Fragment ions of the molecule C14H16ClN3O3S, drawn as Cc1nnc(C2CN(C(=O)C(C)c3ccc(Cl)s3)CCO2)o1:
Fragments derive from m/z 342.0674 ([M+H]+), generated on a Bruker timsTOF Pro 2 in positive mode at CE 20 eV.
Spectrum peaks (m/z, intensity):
strong (>30%): 144.9879 [C6H6ClS+] 170.0931 [C7H12N3O2+] 306.0914 [C14H16N3O3S+] 342.0678 [C14H17ClN3O3S+]
medium (5-30%): 109.0115 [C6H5S+] 180.0483 [C9H10NOS+] 216.0254 [C9H11ClNOS+] 324.0575 [C14H15ClN3O2S+]
weak (<5%): 86.0599 [C4H8NO+] 172.9827 [C7H6ClOS+]
